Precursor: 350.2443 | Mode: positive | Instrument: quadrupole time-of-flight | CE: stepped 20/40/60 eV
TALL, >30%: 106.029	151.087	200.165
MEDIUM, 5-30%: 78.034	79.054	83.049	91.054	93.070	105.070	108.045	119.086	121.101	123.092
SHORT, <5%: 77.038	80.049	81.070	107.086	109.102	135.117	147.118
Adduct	[M+H]+
Formula	C19H31N3O3
Smiles	CN(C)C(=O)c1ccc(CNC(C2CCOCC2)C2(CO)CCC2)[nH]1
